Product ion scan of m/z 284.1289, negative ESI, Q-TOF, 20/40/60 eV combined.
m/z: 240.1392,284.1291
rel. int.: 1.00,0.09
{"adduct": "[M-H]-", "formula": "C17H19NO3", "smiles": "CN(Cc1cc(C(=O)O)co1)CC1(c2ccccc2)CC1"}
